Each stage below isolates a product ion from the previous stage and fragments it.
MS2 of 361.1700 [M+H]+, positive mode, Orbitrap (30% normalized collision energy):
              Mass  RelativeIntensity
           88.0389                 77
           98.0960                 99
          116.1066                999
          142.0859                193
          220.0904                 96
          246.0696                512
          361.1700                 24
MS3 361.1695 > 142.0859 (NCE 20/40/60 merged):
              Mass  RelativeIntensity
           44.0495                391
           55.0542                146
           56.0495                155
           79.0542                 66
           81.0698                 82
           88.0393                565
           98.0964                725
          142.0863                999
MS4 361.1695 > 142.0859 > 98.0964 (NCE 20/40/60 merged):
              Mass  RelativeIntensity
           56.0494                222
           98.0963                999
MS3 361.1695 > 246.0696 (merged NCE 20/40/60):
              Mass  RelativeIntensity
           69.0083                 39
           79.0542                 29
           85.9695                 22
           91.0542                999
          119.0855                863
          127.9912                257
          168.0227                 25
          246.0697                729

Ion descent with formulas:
C18H25N4O2S+ -(C11H13N3S)-> C7H12NO2+ -(CO2)-> C6H12N+
C18H25N4O2S+ -(C6H13NO)-> C12H12N3OS+
Q: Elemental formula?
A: C18H24N4O2S
Q: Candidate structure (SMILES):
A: CC(C)(c1ccccc1)c1nnc(NC(=O)N2CCCC(CO)C2)s1
